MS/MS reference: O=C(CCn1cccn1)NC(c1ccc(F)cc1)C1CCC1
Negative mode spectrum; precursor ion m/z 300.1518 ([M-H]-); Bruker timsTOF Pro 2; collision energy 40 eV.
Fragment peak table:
{"msms": [[67.0309, 1.00], [95.0298, 0.08], [121.0414, 0.07], [232.1170, 0.03]]}
